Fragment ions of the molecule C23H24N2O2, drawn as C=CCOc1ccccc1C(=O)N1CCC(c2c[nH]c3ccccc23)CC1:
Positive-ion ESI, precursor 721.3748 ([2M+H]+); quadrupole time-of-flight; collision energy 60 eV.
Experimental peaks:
133.0283 46 C8H5O2+
133.0653 36 C9H9O+
161.0611 100 C10H9O2+
172.0759 35
199.0873 40 C12H11N2O+
227.1163 20
361.1900 31
